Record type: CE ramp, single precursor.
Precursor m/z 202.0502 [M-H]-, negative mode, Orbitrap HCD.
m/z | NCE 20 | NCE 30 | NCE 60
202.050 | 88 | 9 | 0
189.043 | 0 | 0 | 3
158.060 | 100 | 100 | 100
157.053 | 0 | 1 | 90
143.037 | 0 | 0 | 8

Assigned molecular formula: C11H9NO3
Annotated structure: OC(=O)c1c[nH]c2c(C)cccc2c1=O
